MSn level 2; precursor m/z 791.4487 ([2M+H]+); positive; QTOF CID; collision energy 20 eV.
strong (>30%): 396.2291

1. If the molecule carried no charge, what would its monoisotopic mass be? 395.2209
2. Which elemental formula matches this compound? C23H29N3O3
